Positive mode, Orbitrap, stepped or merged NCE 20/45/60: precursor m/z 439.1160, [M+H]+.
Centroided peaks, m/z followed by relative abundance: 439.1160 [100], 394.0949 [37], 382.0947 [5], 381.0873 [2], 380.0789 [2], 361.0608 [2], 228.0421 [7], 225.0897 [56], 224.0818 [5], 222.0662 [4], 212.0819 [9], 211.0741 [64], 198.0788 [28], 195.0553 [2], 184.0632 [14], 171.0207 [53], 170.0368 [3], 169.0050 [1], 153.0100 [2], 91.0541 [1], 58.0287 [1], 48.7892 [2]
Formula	C22H19ClN4O4
Name	2-{2-chloro-6-methoxy-4-[(3-[1,3]oxazolo[4,5-b]pyridin-2-ylanilino)methyl]phenoxy}acetamide
Smiles	COc1cc(CNc2cccc(-c3nc4ncccc4o3)c2)cc(Cl)c1OCC(N)=O
